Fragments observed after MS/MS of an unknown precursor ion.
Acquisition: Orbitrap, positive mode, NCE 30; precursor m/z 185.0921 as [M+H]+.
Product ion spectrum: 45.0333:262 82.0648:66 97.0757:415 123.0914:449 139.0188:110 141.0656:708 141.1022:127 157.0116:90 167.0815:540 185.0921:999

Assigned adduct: [M+H]+. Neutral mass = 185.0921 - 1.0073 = 184.0848 Da.
The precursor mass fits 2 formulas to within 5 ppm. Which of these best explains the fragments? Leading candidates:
C8H12N2O3 +0.2 ppm, 93%
C6H14F2N2S +1.3 ppm, 0%
Under C8H12N2O3, m/z 141.0656 reads as C6H9N2O2+; under C6H14F2N2S it has no valid formula.
Formula C8H12N2O3 matches the most product ion signal (+0.2 ppm, 4 rings plus double bonds).
Explained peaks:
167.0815 C8H11N2O2+, loss of water (H2O)
141.1022 C7H13N2O+, loss of carbon dioxide (CO2)
141.0656 C6H9N2O2+, loss of C2H4O
123.0914 C7H11N2+, loss of CH2O3
97.0757 C5H9N2+, loss of C3H4O3
45.0333 C2H5O+, loss of C6H8N2O2
Cleaved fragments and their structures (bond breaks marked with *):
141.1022 *c1c(C)nn(CCO)c1C
141.0656 *n1nc(C)c(C(=O)O)c1C
123.0914 *CCn1nc(C)c(*)c1C
97.0757 *c1c(C)nn(*)c1C
Spectrum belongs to 1-(2-hydroxyethyl)-3,5-dimethyl-1H-pyrazole-4-carboxylic acid (C8H12N2O3); structure given as Cc1nn(CCO)c(C)c1C(=O)O.
